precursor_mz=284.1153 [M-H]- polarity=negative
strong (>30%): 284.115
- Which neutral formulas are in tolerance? C14H15N5O2 (0.0 ppm), C9H16ClN9 (+3.0 ppm), C9H15F4N5O (+4.6 ppm); 11 CHNOPSFCl formulas within 5 ppm
- Formula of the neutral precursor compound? C14H15N5O2
- MS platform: Orbitrap ID-X
- CE: NCE 20%
